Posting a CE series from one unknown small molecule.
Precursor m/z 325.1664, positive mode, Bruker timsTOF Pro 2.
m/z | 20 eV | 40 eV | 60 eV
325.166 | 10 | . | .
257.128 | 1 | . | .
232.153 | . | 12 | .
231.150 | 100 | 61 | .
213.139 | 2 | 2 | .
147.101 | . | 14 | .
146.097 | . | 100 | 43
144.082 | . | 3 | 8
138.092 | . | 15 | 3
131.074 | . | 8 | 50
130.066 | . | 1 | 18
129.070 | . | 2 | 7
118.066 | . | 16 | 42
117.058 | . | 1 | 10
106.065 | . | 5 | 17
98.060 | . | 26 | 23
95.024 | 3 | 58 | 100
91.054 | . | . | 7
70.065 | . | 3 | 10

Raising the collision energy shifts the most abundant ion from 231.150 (C14H19N2O+) to 95.024 (C4H3N2O+).
1. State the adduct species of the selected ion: [M+H]+
2. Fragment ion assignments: 231.150 C14H19N2O+; 146.097 C10H12N+; 138.092 C8H12NO+; 131.074 C9H9N+; 130.066 C9H8N+; 118.066 C8H8N+; 106.065 C7H8N+; 98.060 C5H8NO+
3. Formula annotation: C18H20N4O2
4. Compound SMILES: O=C1CCCN1CCC1CN(C(=O)c2cn[nH]c2)c2ccccc21
